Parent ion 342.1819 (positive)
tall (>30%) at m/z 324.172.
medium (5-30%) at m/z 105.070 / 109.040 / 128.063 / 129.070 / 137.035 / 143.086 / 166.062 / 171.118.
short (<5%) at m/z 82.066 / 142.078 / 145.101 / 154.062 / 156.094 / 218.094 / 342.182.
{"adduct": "[M+H]+", "neutral_mass": "341.1739", "formula": "C19H23N3O3", "precursor_ion": "C19H24N3O3+", "groups": "amide; alcohol; methoxy; benzene ring; piperidine; pyrimidine", "smiles": "COc1cc(C(=O)N2CCC(Cc3ccccc3CO)CC2)ncn1", "instrument": "Bruker timsTOF Pro 2", "collision_energy": "stepped 20/40/60 eV", "ccs": "177.0"}
